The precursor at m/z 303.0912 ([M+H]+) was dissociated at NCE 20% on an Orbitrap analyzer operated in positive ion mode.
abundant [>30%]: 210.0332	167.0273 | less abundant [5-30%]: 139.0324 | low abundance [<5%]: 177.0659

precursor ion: C14H15N4O2S+
fragments: 210.0332 C8H8N3O2S+, 167.0273 C7H7N2OS+, 139.0324 C6H7N2S+
formula: C14H14N4O2S
smiles: Cc1ccc(SCC(=O)NC(=O)Nc2ccccc2)nn1
